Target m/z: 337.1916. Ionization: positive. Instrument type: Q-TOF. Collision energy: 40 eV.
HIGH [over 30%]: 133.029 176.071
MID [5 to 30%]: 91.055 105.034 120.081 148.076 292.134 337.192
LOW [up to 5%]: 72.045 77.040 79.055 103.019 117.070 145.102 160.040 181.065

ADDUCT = [M+H]+
FORMULA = C21H24N2O2
SMILES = CN(C)C(=O)c1cccc(C(=O)N2CCC(c3ccccc3)CC2)c1
